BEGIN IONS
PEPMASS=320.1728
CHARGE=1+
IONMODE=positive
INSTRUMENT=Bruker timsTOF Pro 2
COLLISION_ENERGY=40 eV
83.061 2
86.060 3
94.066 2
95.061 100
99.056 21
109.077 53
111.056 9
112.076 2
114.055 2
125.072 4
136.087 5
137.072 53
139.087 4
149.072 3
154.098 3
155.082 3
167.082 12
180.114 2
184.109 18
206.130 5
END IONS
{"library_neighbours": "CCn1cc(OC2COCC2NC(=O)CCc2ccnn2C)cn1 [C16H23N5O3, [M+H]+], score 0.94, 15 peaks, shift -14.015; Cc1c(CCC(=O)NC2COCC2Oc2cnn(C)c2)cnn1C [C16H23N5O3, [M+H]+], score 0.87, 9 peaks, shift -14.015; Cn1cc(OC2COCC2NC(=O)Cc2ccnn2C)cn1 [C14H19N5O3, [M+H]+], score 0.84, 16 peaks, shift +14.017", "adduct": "[M+H]+", "candidate_formulas": "C12H22FN5O4 (-0.2 ppm), C15H21N5O3 (+3.4 ppm), C20H21N3O (-9.2 ppm); 21 CHNOPSFCl formulas within 10 ppm", "formula": "C15H21N5O3", "fragments": "184.109 C8H14N3O2+; 137.072 C7H9N2O+; 109.077 C6H9N2+; 99.056 C4H7N2O+; 95.061 C5H7N2+", "rdbe": "8", "smiles": "Cn1cc(OC2COCC2NC(=O)CCc2ccnn2C)cn1", "name": "N-[(3S,4S)-4-[(1-methyl-1H-pyrazol-4-yl)oxy]oxolan-3-yl]-3-(1-methyl-1H-pyrazol-5-yl)propanamide"}
